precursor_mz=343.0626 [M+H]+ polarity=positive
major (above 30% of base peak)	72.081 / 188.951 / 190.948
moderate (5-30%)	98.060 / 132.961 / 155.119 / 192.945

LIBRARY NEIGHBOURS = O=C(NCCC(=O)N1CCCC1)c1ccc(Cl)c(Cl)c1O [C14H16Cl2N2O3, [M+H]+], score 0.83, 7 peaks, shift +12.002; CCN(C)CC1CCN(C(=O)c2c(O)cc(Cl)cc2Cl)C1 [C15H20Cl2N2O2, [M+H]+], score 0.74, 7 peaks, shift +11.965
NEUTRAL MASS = 342.0538
FORMULA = C15H16Cl2N2O3
FRAGMENTS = 188.951 C7H3Cl2O2+; 155.119 C8H15N2O+; 132.961 C5H3Cl2+; 98.060 C5H8NO+; 72.081 C4H10N+
SMILES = O=C(NCC1CC(=O)N(C2CC2)C1)c1c(O)cc(Cl)cc1Cl
INSTRUMENT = Bruker timsTOF Pro 2
COLLISION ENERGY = 40 eV
CCS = 174.2
